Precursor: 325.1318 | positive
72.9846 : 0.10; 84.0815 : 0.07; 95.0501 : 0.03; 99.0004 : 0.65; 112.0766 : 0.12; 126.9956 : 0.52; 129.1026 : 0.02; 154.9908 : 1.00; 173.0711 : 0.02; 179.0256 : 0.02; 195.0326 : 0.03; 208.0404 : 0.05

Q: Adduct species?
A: [M+H]+
Q: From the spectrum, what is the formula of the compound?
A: C16H21ClN2O3
Q: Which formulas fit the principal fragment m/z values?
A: 154.9908 C7H4ClO2+; 126.9956 C6H4ClO+; 99.0004 C5H4Cl+
Q: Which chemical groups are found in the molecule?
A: amide, lactam, benzene ring, aryl chloride
Q: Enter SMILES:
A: CC(C)Oc1ccc(Cl)cc1C(=O)NCC1CCCC(=O)N1
Q: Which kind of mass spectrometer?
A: Bruker timsTOF Pro 2
Q: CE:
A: 60 eV
Q: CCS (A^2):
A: 181.2
